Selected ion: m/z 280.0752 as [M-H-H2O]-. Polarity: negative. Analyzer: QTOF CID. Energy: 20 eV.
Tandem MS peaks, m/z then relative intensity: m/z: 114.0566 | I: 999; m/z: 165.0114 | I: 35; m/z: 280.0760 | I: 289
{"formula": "C12H17N3O4S", "groups": "amide, sulfonamide, benzene ring", "smiles": "CNS(=O)(=O)c1ccc(C(=O)NCCCC(N)=O)cc1"}
